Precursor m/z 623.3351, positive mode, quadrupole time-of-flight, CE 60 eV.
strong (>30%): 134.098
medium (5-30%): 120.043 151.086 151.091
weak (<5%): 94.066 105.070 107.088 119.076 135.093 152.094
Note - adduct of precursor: [2M+H]+
Ion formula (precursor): C36H43N6O4+
Write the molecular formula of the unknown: C18H21N3O2
2D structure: CNC(=O)c1ccc(NC(=O)CNc2cccc(C)c2C)cc1
